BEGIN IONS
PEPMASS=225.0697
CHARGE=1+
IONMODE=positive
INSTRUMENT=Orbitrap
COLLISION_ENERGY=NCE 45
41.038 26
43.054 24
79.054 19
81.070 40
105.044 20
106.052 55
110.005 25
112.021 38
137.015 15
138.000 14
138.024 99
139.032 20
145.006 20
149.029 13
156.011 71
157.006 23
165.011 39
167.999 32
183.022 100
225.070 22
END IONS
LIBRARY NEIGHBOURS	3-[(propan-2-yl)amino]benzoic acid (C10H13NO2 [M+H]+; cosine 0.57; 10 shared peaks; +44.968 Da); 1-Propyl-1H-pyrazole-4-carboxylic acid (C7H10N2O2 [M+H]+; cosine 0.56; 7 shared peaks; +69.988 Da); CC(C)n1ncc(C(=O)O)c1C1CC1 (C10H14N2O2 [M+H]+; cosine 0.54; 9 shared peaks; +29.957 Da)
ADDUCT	[M+H]+
NEUTRAL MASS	224.0619
FORMULA	C10H12N2O2S
FRAGMENTS	183.022 C7H7N2O2S+; 165.011 C7H5N2OS+; 138.024 C6H6N2S+
NEUTRAL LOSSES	C3H6 (propene) to 183.022
SMILES	CC(C)c1nn(C)c2sc(C(=O)O)cc12
